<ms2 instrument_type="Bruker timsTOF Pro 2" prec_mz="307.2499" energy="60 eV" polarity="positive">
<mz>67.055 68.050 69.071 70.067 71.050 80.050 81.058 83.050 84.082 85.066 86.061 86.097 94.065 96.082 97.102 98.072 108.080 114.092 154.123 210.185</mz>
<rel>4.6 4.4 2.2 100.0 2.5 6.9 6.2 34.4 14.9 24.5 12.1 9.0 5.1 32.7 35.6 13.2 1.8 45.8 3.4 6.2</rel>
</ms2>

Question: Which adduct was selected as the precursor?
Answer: [M+H]+
Question: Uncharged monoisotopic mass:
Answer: 306.2420
Question: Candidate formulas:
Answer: C17H30N4O (+2.2 ppm), C15H35N2O2P (-3.2 ppm), C16H34O5 (+6.5 ppm), C14H34N4OS (-8.8 ppm); 7 CHNOPSFCl formulas within 10 ppm
Question: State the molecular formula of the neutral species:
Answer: C17H30N4O
Question: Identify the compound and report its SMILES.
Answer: Cc1nnc(CN(CC2CCCO2)C2CCC(C)CC2)n1C
